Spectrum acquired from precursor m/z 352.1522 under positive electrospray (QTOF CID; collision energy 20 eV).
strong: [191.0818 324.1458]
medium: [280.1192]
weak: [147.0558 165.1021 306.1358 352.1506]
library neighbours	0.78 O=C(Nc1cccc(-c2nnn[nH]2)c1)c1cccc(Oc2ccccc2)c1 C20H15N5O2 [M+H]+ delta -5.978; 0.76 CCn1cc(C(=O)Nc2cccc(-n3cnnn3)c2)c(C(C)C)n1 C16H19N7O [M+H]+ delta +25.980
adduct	[M+H]+
candidate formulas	C10H23F2N3O8 (-1.1 ppm), C17H17N7O2 (+1.6 ppm), C14H21ClF3N5 (+3.3 ppm), C21H21NO4 (-6.1 ppm), C11H25ClF3N5S (-6.3 ppm); 63 CHNOPSFCl formulas within 10 ppm
formula	C17H17N7O2
precursor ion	C17H18N7O2+
fragments	191.0818 C10H11N2O2+, 147.0558 C8H7N2O+
smiles	O=C(Nc1cccc(-n2cnnn2)c1)c1ccc(N2CCOCC2)nc1
